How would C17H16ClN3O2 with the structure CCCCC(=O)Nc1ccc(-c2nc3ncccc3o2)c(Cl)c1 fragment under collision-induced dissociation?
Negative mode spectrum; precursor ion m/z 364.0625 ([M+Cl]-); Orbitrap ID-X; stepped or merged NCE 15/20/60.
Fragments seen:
m/z (Th),Relative intensity,Annotation
151.006,13,
235.064,67,
244.028,7,C12H7ClN3O-
328.086,100,C17H15ClN3O2-
